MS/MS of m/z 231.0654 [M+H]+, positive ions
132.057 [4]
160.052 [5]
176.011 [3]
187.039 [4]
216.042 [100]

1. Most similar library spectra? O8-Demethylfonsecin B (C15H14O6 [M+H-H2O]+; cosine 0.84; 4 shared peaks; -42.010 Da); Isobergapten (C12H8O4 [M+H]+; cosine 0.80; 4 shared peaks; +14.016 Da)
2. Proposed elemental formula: C13H10O4
3. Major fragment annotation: 216.042 C12H8O4+; 187.039 C11H7O3+
4. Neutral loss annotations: CH3 (a methyl radical) to 216.042
5. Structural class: Benzopyrans / 1-benzopyrans
6. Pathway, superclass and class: Polyketides; Chromanes
7. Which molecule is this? Visnagin
8. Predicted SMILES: COc1c2ccoc2cc2oc(C)cc(=O)c12
9. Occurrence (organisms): Ammi visnaga, Pimpinella wallichiana, Pimpinella monoica
10. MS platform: Orbitrap ID-X
11. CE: NCE 45%
